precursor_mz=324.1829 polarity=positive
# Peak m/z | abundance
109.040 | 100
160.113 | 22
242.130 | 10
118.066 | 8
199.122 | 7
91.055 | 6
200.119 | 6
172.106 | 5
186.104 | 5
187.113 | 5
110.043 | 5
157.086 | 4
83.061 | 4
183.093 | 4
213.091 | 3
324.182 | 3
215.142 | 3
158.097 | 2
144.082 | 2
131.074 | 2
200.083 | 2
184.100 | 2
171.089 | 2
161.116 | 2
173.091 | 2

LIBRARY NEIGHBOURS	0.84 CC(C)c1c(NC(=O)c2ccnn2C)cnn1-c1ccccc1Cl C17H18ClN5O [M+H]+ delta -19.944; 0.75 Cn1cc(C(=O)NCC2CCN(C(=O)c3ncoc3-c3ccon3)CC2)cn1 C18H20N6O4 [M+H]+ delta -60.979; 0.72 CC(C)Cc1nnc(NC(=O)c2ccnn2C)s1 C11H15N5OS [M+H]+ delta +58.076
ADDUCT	[M+H]+
FORMULA	C18H21N5O
PRECURSOR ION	C18H22N5O+
GROUPS	amide; benzene ring; pyrazole
SMILES	CCCc1c(NC(=O)c2ccnn2C)cnn1-c1cccc(C)c1
NAME	1-methyl-N-[1-(3-methylphenyl)-5-propyl-1H-pyrazol-4-yl]-1H-pyrazole-5-carboxamide
INSTRUMENT	Bruker timsTOF Pro 2
COLLISION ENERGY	40 eV
CCS	184.2
